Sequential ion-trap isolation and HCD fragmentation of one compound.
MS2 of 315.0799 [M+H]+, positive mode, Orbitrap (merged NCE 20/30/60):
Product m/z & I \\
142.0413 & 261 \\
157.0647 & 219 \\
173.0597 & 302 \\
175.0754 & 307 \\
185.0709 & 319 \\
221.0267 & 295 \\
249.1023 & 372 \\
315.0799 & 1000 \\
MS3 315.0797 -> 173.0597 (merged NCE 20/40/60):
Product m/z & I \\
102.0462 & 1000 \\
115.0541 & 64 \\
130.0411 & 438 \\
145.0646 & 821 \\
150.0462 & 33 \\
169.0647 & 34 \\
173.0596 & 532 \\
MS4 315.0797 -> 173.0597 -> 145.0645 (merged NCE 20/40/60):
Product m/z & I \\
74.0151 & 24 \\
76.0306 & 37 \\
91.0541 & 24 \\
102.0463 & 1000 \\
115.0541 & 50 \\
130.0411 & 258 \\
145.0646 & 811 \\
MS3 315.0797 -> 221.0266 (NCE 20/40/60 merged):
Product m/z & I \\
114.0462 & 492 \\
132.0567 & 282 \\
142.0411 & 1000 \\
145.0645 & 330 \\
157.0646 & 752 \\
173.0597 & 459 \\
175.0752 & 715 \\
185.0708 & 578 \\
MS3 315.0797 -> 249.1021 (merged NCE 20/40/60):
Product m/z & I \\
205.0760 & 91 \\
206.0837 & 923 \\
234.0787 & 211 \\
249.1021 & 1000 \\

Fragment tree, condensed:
C16H15N2O3S+ -(C5H6N2)-> C11H9O3S+
1. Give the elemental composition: C16H14N2O3S
2. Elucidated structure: COc1ccc2cc(S(=O)(=O)Nc3ccccn3)ccc2c1
